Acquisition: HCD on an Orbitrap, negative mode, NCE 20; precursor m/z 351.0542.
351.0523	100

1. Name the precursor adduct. [M-H]-
2. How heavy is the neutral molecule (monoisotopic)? 352.0615
3. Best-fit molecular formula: C19H13ClN2O3
4. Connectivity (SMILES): Cn1c2c(c3cc(O)ccc31)C(=O)C(Nc1ccc(Cl)cc1)=CC2=O
5. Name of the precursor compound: Antifungal agent 1
